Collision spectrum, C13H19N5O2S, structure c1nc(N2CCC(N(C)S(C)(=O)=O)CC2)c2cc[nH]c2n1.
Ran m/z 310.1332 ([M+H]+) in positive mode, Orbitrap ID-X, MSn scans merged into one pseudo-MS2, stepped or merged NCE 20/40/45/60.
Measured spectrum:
large:
310.133,147.066,118.040,201.113
medium:
202.109,64.018,161.082,173.082
